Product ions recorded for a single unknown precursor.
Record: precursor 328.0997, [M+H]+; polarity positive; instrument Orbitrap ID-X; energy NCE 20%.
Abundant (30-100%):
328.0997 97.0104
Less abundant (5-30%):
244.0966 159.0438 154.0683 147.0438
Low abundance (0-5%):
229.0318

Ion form [M+H]+; neutral M computed as 328.0997 - 1.0073 = 327.0924.
Within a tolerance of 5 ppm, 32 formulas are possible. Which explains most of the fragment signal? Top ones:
C8H15F2N7O3S -0.3 ppm, 100%
C18H17NO3S -1.5 ppm, 100%
C11H14FN7O2S +3.2 ppm, 98%
Rather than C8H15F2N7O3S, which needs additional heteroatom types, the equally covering C18H17NO3S is selected (-1.5 ppm, RDBE 11).
Main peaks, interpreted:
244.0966 C14H14NO3+, loss of C4H4S
154.0683 C8H12NS+, loss of C10H6O3
147.0438 C9H7O2+, loss of C9H11NOS
97.0104 C5H5S+, loss of C13H13NO3
Give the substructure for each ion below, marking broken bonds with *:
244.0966 *CN(CCC)C(=O)c1cc(=O)c2ccccc2o1
154.0683 *N(CCC)Cc1ccsc1
147.0438 *c1cc(=O)c2ccccc2o1
97.0104 *Cc1ccsc1
Confirmed: CCCN(Cc1ccsc1)C(=O)c1cc(=O)c2ccccc2o1 (C18H17NO3S).
